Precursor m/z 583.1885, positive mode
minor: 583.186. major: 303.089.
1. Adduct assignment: [2M+Na]+
2. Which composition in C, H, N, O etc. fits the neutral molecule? C12H16N4O2S
3. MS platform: Bruker timsTOF Pro 2
4. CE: 20 eV
5. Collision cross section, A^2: 233.2
